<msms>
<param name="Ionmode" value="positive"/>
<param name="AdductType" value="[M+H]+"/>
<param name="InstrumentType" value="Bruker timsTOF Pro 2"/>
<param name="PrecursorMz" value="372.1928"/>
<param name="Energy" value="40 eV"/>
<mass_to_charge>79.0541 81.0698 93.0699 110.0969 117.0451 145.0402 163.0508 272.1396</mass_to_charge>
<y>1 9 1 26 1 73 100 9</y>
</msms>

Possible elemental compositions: C10H26FN9O3S (-2.2 ppm), C20H25N3O4 (+2.7 ppm), C12H29N5O6S (+4.5 ppm), C14H30ClN3O6 (+8.6 ppm); 58 CHNOPSFCl formulas within 10 ppm
Give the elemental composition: C20H25N3O4
Fragmentation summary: 272.1396 C15H18N3O2+; 163.0508 C8H7N2O2+; 145.0402 C8H5N2O+; 110.0969 C7H12N+; 81.0698 C6H9+
Contained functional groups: ester; carbamate; pyridine; pyrrolidine; imidazole
Write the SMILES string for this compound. CC(C)(C)OC(=O)N1CC2CCC(OC(=O)c3cn4ccccc4n3)C2C1
